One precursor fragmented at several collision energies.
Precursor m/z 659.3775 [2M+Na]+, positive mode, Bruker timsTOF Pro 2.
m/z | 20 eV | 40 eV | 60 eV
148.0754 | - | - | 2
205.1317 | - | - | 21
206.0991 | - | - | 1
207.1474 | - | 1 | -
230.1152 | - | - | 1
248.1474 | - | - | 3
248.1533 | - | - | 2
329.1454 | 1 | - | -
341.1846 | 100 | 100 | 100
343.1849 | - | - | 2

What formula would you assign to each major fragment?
341.1846 C18H26N2NaO3+; 205.1317 C10H18N2NaO+
Formula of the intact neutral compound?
C18H26N2O3
In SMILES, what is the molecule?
CCCC(=O)NCC1CCCN(C(=O)COc2ccccc2)C1
Q: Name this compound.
N-{[1-(2-phenoxyacetyl)piperidin-3-yl]methyl}butanamide
